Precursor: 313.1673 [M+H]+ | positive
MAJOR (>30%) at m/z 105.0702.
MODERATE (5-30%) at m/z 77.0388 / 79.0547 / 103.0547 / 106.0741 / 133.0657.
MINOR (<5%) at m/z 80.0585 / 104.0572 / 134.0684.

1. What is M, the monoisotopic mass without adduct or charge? 312.1586
2. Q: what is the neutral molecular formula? C17H20N4O2
3. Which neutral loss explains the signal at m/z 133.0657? C8H12N4O
4. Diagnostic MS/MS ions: 77.0388 = phenyl
5. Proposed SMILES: Cc1cccc(C(=O)NC2CCN(c3cnn(C)c3)C2=O)c1C
6. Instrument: Bruker timsTOF Pro 2
7. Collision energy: 60 eV
